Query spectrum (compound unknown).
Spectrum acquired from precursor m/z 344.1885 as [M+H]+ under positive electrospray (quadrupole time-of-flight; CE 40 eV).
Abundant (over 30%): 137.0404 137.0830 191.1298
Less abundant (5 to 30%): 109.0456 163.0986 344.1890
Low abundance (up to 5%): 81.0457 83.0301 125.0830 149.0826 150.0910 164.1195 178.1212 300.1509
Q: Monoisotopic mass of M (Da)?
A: 343.1808
Q: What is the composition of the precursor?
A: C18H23FN5O+
Q: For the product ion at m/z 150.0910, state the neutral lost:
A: C9H11FN4
Q: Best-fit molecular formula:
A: C18H22FN5O
Q: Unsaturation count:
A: 10
Q: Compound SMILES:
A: CNc1cc(N2CCCC2CNC(=O)c2cc(F)ccc2C)ncn1
